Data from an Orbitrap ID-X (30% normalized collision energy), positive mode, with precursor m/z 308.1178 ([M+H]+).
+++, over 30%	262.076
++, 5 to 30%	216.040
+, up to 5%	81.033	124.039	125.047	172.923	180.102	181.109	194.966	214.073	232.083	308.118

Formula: C13H17N5O2S
Fragments: 262.076 C11H12N5OS+
Neutral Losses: C2H6O (ethanol) to 262.076
Smiles: CCOC(=O)c1cnc(SC)nc1Nc1cc(C)nn1C
Name: ethyl 4-[(1,3-dimethyl-1H-pyrazol-5-yl)amino]-2-(methylsulfanyl)-5-pyrimidinecarboxylate
